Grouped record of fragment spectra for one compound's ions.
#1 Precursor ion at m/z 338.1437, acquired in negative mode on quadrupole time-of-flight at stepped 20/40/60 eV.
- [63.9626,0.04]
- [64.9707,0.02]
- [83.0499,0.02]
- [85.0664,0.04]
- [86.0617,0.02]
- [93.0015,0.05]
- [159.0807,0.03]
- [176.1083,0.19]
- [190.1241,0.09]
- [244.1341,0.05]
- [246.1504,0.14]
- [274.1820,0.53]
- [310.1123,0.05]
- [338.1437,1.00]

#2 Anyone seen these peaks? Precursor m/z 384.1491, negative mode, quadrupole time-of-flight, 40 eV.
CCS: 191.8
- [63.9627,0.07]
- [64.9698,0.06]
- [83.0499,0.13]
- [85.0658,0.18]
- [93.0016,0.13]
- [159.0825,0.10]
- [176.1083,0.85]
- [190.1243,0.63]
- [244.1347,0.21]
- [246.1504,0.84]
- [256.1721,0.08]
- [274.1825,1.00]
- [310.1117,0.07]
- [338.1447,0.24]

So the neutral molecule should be 339.1510 from 338.1437 as [M-H]-, 339.1509 from 384.1491 as [M+HCOO]-.
Question: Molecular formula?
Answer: C17H25NO4S
Question: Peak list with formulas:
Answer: from the [M-H]- precursor, 274.1820 C17H24NO2-, 246.1504 C15H20NO2-, 190.1241 C12H16NO-, 176.1083 C11H14NO-, 93.0015 C2H5O2S-
Question: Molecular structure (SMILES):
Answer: CCc1ccc(CCC(=O)NCC2(O)CCS(=O)(=O)CC2)cc1
